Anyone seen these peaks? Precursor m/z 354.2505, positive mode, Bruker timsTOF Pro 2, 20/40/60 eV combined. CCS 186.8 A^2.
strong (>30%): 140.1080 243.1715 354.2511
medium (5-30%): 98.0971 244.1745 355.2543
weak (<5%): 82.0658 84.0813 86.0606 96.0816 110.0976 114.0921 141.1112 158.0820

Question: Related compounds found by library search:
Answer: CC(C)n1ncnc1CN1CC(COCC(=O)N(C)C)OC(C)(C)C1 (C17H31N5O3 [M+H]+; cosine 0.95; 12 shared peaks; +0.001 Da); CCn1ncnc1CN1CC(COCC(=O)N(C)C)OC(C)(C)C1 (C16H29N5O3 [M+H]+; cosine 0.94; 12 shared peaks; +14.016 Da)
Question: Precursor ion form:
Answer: [M+H]+
Question: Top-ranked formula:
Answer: C17H31N5O3
Question: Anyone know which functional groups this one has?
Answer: amide; tertiary amine; morpholine
Question: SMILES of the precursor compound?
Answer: C1N(Cc2nnc(CC)n2C)CC(COCC(=O)N(C)C)OC1(C)C
